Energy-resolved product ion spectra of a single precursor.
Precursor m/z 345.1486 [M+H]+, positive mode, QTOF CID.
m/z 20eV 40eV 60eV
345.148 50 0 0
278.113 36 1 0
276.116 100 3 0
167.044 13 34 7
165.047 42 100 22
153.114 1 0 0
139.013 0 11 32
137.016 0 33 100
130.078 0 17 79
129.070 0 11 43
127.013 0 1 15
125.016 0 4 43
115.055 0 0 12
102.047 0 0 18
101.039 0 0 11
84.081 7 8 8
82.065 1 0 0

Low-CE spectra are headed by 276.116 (C16H19ClNO+); high-CE spectra are headed by 137.016 (C8H6Cl+).
fragments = 276.116 C16H19ClNO+, 165.047 C10H10Cl+, 137.016 C8H6Cl+, 130.078 C10H10+, 129.070 C10H9+, 125.016 C7H6Cl+, 115.055 C9H7+, 102.047 C8H6+
formula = C18H21ClN4O
smiles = O=C(N1CCCC(n2cncn2)C1)C1(c2ccc(Cl)cc2)CCC1
